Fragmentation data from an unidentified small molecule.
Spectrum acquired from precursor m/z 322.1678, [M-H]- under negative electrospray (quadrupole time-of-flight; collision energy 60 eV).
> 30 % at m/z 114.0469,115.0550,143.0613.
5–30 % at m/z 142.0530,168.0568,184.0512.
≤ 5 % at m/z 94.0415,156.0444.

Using [M-H]-, the arithmetic 322.1678 + 1.0073 gives 323.1751 Da for M.
Candidates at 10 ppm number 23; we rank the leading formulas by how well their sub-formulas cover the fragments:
C18H21N5O +1.4 ppm, 100%
C15H22FN5O2 -2.1 ppm, 89%
C16H26N3O2P -3.7 ppm, 89%
Of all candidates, C18H21N5O explains the product ions best (+1.4 ppm, RDBE 11).
Observed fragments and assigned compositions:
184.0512 C10H6N3O-, loss of C8H14N2
168.0568 C10H6N3-, loss of C8H14N2O
143.0613 C9H7N2-, loss of C9H13N3O
142.0530 C9H6N2-, loss of C9H14N3O
Substructures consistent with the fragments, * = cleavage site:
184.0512 *NC(=O)c1c[nH]nc1-c1ccccc1
143.0613 *c1c[nH]nc1-c1ccccc1
142.0530 *c1c[nH]nc1-c1ccccc1
Result: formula C18H21N5O, SMILES CCC(NC(=O)c1c[nH]nc1-c1ccccc1)c1cnn(CC)c1
